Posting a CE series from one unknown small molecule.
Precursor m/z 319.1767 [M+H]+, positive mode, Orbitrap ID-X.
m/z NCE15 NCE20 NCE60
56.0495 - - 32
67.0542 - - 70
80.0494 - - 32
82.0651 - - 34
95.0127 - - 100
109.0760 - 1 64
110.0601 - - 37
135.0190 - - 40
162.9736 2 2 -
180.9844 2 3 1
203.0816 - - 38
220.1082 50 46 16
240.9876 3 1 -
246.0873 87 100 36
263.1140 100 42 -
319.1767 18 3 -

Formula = C16H22N4O3
Smiles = CC(C)(C)NC(=O)N1CCC(c2nnc(-c3ccco3)o2)CC1
